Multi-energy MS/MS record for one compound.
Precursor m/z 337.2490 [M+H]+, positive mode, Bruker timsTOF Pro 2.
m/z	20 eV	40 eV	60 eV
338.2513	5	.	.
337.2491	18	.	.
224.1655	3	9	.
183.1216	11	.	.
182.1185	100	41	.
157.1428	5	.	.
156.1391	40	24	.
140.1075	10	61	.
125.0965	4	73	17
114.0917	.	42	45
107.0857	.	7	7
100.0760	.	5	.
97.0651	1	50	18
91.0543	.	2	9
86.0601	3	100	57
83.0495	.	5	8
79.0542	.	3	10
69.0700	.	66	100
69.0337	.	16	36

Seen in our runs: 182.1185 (C10H16NO2+) tops the low-energy scan, 69.0700 (C5H9+) tops the high-energy scan.
Which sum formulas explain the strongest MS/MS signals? 182.1185 C10H16NO2+; 156.1391 C9H18NO+; 140.1075 C8H14NO+; 125.0965 C8H13O+; 114.0917 C6H12NO+; 97.0651 C6H9O+; 86.0601 C4H8NO+; 69.0700 C5H9+
State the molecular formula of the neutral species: C19H32N2O3
What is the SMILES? CC(CC(=O)N(C)C1C2CCOC2C1(C)C)NC(=O)C1CCCC1
